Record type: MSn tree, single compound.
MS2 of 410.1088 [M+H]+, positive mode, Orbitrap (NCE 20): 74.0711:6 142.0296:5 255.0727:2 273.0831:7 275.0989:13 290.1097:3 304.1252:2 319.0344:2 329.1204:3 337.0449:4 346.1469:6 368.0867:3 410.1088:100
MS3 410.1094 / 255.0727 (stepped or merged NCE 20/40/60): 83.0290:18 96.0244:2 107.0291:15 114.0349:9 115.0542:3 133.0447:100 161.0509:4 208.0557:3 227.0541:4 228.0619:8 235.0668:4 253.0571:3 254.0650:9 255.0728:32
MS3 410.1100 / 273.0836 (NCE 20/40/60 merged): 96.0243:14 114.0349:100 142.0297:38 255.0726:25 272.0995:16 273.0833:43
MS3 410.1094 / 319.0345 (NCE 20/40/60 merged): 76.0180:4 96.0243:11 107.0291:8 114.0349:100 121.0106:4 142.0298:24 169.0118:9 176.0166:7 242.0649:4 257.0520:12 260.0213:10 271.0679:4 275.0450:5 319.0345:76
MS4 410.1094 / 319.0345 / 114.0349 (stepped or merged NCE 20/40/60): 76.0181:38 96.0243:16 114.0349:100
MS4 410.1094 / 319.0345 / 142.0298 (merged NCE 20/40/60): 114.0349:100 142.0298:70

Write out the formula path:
C17H18F2N5O3S+, minus C2H9N3O3S gives C15H9F2N2+
C17H18F2N5O3S+, minus C2H7N3O2S gives C15H11F2N2O+
C17H18F2N5O3S+, minus C2H9N3O gives C15H9F2N2O2S+
formula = C17H17F2N5O3S
smiles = CN1C(N)=NC(C)(c2cc(NC(=O)c3ccc(F)cn3)ccc2F)CS1(=O)=O
name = Verubecestat
